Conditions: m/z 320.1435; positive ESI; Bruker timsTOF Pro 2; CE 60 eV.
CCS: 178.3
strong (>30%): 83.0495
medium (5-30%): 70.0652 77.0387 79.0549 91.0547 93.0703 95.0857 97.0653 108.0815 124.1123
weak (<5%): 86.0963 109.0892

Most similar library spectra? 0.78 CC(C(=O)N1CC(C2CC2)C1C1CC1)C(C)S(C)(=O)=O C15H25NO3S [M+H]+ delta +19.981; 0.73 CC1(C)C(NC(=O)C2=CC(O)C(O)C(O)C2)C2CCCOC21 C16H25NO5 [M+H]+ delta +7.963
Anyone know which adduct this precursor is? [M+H]+
Formula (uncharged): C16H21N3O2S
Can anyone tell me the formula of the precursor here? C16H22N3O2S+
What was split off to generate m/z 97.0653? C10H13N3OS
From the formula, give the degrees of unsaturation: 8
What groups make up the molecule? secondary amine, thiophene
So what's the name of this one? 8,8-dimethyl-N-{[3-(thiophen-3-yl)-1,2,4-oxadiazol-5-yl]methyl}-2-oxabicyclo[4.2.0]octan-7-amine
Output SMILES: CC1(C)C(NCc2nc(-c3ccsc3)no2)C2CCCOC21
